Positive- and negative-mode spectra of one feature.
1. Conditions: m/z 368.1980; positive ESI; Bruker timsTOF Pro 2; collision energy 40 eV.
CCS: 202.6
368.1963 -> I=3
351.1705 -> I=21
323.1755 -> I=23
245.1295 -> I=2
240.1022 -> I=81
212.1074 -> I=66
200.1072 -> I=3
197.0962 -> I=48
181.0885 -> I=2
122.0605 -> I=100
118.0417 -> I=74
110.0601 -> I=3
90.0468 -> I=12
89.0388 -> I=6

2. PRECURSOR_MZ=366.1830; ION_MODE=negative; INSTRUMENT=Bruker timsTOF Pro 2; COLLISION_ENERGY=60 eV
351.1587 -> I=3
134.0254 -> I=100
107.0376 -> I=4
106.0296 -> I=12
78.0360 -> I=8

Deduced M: 367.1907 from 368.1980 as [M+H]+, 367.1903 from 366.1830 as [M-H]-.
FORMULA	C21H25N3O3
FRAGMENTS	from the [M-H]- precursor, 134.0254 C7H4NO2-, 107.0376 C6H5NO-, 106.0296 C6H4NO-, 78.0360 C5H4N-
SMILES	COc1ccc(NC(=O)c2ccc(CN3CCCC(C(N)=O)C3)cc2)cc1
